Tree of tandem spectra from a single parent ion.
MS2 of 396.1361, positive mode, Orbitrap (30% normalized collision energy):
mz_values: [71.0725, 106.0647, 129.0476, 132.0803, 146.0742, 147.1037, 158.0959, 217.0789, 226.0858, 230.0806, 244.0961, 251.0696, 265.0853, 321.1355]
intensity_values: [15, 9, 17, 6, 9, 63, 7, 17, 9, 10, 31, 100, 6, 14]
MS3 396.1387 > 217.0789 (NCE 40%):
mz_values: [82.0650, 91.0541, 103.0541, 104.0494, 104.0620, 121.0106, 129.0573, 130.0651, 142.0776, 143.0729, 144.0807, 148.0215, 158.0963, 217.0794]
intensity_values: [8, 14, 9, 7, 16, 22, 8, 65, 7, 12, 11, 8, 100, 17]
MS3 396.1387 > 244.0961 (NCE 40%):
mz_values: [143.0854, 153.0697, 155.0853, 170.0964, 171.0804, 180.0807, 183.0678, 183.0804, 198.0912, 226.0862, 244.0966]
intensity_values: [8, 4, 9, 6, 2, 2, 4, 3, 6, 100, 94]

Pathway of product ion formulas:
C21H22N3O3S+ -(C9H9NO3)-> C12H13N2S+
C21H22N3O3S+ -(C7H8N2S)-> C14H14NO3+
{"adduct": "[M+H]+", "formula": "C21H21N3O3S", "smiles": "CCC(CC(c1ccccc1)c1c(O)c2ccccc2oc1=O)=NNC(N)=S", "name": "3-{3-[(aminocarbothioyl)hydrazono]-1-phenylpentyl}-4-hydroxy-2H-chromen-2-one"}
